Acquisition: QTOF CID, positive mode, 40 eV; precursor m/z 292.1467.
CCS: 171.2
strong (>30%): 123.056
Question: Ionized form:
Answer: [M+H]+
Question: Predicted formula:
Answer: C15H18FN3O2
Question: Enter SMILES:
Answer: CCc1cc(C(=O)NCC(C)Oc2cccc(F)c2)[nH]n1
